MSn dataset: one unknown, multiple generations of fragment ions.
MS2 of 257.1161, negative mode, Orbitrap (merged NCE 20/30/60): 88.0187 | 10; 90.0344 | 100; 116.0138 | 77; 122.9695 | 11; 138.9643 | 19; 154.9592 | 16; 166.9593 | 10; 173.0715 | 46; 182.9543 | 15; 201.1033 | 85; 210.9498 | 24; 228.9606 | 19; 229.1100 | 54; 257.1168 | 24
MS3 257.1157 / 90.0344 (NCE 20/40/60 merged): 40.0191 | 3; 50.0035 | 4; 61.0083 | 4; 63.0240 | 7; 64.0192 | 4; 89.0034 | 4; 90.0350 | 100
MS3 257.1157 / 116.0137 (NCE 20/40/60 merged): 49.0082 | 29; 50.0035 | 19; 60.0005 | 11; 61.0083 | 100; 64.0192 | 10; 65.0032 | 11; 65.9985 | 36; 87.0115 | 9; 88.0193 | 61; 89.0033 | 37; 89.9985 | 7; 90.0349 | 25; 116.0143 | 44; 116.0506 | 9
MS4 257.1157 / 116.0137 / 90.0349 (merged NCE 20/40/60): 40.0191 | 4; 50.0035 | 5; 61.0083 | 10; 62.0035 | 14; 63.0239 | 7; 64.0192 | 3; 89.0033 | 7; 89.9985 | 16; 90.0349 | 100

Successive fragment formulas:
C12H13N6O-, minus C6H9N5O gives C6H4N-
C12H13N6O-, minus C5H11N5 gives C7H2NO-
adduct	[M-H]-
formula	C12H14N6O
smiles	CN(C(=O)c1ccc(-c2nn[nH]n2)cn1)C1CCC1
